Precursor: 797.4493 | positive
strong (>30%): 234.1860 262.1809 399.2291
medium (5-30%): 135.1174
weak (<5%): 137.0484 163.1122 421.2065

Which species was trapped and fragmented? [2M+H]+. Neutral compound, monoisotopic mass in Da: 398.2206. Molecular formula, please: C23H30N2O4. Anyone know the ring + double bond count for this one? 10. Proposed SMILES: O=C(NC(C(=O)Nc1ccc2c(c1)OCO2)C(C)C)C12CC3CC(CC(C3)C1)C2. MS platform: Bruker timsTOF Pro 2. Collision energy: stepped 20/40/60 eV. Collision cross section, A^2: 284.9.
